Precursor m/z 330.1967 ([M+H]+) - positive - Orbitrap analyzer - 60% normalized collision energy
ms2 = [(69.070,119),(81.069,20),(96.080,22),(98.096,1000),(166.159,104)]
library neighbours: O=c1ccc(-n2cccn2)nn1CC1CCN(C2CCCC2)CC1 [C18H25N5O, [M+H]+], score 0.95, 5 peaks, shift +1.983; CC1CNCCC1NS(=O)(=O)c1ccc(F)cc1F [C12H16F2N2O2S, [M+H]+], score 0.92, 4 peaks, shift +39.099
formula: C19H24FN3O
rdbe: 9
groups: tertiary amine, benzene ring, piperidine, pyrimidine, aryl fluoride
smiles: O=c1c2ccc(F)cc2ncn1CC1CCN(C2CCCC2)CC1
